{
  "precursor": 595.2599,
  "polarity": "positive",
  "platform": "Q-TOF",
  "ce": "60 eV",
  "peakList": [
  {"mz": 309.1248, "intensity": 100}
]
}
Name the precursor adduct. [2M+Na]+
Neutral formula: C13H22N2O3S
